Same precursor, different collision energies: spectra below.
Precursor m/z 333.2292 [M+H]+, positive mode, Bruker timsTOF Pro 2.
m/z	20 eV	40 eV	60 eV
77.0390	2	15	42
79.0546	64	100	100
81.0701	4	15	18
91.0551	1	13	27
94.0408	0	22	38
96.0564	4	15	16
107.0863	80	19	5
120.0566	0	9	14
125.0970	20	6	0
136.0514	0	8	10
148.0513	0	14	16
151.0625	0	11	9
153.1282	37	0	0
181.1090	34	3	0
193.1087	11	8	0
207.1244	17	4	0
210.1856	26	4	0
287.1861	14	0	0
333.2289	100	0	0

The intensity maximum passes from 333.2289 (C18H29N4O2+) at low energy to 79.0546 (C6H7+) at high energy.
Fragment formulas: 287.1861 C16H23N4O+; 210.1856 C13H24NO+; 207.1244 C10H15N4O+; 193.1087 C9H13N4O+; 181.1090 C8H13N4O+; 153.1282 C10H17O+; 151.0625 C6H7N4O+; 148.0513 C7H6N3O+
So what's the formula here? C18H28N4O2
Structure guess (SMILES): CCCN(C(=O)c1nccnc1N)C1CC(OCC)C12CCCC2
